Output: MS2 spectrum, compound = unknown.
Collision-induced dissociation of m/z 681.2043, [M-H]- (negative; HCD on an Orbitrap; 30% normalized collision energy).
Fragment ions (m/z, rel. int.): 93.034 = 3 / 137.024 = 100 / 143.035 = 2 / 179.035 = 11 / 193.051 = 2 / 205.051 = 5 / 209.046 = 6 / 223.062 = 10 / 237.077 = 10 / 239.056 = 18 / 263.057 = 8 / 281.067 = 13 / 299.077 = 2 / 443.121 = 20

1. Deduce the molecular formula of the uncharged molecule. C31H38O17
2. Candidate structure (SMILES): COc1cc(C=CC(=O)OC2C(O)C(CO)OC2(CO)OC2OC(COC(=O)c3ccc(O)cc3)C(O)C(O)C2O)cc(OC)c1OC
3. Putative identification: Tenuifoliside A
4. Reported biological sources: Polygala tenuifolia, Polygala sibirica
